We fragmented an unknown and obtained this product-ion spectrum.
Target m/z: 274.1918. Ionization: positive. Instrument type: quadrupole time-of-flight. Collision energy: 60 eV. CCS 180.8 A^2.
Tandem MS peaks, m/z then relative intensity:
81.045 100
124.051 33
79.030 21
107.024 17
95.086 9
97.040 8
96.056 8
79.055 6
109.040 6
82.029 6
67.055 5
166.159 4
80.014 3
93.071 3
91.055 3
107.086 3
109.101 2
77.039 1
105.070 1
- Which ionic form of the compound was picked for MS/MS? [M+H]+
- So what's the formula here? C16H23N3O
- Translate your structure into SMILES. O=C(NC1CCC2(CCCCC2)CC1)c1ccnnc1
